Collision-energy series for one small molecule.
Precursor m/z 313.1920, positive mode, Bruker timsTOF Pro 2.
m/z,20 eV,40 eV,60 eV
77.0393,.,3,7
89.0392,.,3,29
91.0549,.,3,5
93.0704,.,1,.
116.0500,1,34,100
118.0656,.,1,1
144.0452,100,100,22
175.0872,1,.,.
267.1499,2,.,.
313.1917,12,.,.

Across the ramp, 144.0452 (C9H6NO+) is the base peak at the low end and 116.0500 (C8H6N+) at the high end.
{"adduct": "[M+H]+", "fragments": "144.0452 C9H6NO+; 116.0500 C8H6N+; 89.0392 C7H5+", "formula": "C19H24N2O2", "smiles": "c1ccn2cc(C(=O)N(C)C3CC(OCC)C34CCC4)cc2c1"}
